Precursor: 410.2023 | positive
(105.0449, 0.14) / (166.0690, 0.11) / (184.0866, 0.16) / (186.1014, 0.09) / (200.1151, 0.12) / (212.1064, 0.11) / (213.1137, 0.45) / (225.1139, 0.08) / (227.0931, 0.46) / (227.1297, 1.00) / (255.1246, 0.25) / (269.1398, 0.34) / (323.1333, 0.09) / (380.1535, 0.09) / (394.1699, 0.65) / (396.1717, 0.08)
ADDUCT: [M+H]+
NEUTRAL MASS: 409.1936
CANDIDATE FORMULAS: C22H27N5OS (+3.4 ppm), C15H28FN5O7 (-5.5 ppm), C23H30ClF2NO (-8.2 ppm); 91 CHNOPSFCl formulas within 10 ppm
FORMULA: C22H27N5OS
SMILES: CCc1cc(N2CCOC(c3nc(C(C)(C)C)cs3)C2)nc(-c2ccncc2)n1
NAME: 2-(4-tert-butyl-1,3-thiazol-2-yl)-4-[6-ethyl-2-(pyridin-4-yl)pyrimidin-4-yl]morpholine
INSTRUMENT: Bruker timsTOF Pro 2
COLLISION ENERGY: 60 eV
CCS: 207.9
